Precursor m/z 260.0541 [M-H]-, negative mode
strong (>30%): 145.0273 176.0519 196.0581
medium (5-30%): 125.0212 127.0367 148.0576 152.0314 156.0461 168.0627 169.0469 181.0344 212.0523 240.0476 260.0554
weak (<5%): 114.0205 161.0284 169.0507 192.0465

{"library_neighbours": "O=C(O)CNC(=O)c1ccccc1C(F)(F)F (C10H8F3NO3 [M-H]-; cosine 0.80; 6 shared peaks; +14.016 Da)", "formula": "C11H10F3NO3", "groups": "carboxylic acid; amide; benzene ring; aryl fluoride", "smiles": "CC(NC(=O)c1cc(C(F)F)ccc1F)C(=O)O", "instrument": "Bruker timsTOF Pro 2", "collision_energy": "20 eV", "ccs": "157.9"}
